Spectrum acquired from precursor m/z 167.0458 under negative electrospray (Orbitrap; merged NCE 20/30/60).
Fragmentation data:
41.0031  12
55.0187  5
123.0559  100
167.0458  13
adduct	[M-H]-
neutral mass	168.0535
precursor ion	C7H7N2O3-
formula	C7H8N2O3
smiles	Cc1n[nH]c(=O)c(C(=O)O)c1C
name	5,6-dimethyl-3-oxo-2,3-dihydropyridazine-4-carboxylic acid
